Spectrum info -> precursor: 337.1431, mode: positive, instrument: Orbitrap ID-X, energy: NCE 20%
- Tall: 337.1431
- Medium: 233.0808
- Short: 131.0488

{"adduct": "[M+H]+", "neutral_mass": "336.1362", "formula": "C21H20O4", "class": "Phenylpropanoids and polyketides > Flavonoids > Pyranoflavonoids", "groups": "ketone; methoxy; benzene ring", "smiles": "COc1cc2c(c3c1C(=O)CC(c1ccccc1)O3)C1C(O2)C1(C)C"}
